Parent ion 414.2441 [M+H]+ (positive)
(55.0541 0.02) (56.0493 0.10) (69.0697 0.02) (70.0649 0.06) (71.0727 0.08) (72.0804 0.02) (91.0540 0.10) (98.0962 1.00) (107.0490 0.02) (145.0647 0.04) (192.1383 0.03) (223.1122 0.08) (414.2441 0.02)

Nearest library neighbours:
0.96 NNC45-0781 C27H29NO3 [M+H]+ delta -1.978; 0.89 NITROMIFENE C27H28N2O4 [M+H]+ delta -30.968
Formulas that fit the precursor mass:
C18H40NO5PS (+0.8 ppm), C22H33F2NO4 (-2.3 ppm), C28H31NO2 (+3.3 ppm), C15H33F2N7O2S (-3.9 ppm); 29 CHNOPSFCl formulas within 5 ppm
So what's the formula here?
C28H31NO2
Write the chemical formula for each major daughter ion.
223.1122 C16H15O+, 145.0647 C10H9O+, 98.0962 C6H12N+, 91.0540 C7H7+, 71.0727 C4H9N+, 70.0649 C4H8N+, 56.0493 C3H6N+
What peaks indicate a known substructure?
91.0540 = benzyl/tropylium; 70.0649 = pyrrolinium (proline/pyrrolidine immonium)
Based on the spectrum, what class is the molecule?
Naphthalenes / Phenylnaphthalenes
Connectivity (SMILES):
Oc1ccc2c(c1)CCC(c1ccccc1)C2c1ccc(OCCN2CCCC2)cc1
Library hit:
Lasofoxifene
Instrument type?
Orbitrap ID-X
Which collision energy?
NCE 45
